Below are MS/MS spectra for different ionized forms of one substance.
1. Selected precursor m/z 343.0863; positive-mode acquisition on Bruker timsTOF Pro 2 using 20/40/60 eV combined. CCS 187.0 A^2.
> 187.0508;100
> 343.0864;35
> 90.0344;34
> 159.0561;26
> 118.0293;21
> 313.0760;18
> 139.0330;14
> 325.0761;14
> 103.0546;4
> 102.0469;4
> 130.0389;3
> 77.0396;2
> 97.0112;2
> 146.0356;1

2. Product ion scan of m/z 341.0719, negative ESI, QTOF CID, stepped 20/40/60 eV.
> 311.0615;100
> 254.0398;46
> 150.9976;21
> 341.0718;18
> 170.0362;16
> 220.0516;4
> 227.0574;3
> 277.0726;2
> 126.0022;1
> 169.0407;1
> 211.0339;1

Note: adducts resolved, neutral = 342.0790 from 343.0863 as [M+H]+, 342.0792 from 341.0719 as [M-H]-.
Q: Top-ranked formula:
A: C16H14N4O3S
Q: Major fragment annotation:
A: from the [M+H]+ precursor, 313.0760 C15H13N4O2S+, 187.0508 C10H7N2O2+, 159.0561 C9H7N2O+, 118.0293 C7H4NO+, 90.0344 C6H4N+
Q: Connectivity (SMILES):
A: O1CCc2nc(NC(=O)c3cccc(-c4nnc(C)o4)c3)sc2C1
